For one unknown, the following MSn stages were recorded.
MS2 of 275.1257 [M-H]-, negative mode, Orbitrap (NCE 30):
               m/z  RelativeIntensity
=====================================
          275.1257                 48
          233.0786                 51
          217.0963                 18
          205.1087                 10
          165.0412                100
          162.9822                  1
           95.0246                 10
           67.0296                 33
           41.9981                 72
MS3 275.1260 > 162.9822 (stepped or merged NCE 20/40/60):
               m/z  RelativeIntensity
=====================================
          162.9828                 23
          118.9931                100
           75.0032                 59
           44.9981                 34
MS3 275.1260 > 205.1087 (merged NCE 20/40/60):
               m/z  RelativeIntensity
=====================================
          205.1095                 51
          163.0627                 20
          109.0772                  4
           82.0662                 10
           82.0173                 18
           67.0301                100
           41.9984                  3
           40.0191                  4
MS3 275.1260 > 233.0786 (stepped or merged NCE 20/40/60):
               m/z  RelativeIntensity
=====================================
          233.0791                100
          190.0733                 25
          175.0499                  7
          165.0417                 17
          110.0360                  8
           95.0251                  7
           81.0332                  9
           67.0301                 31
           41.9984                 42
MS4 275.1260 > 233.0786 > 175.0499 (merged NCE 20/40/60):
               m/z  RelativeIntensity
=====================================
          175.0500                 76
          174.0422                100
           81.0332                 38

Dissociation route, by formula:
C12H15N6O2- -(C3H6)-> C9H9N6O2- -(C2H4NO)-> C7H5N5O-
- What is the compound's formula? C12H16N6O2
- Identify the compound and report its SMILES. CC(C)n1nccc1C(=O)Nc1cnn(CC(N)=O)c1
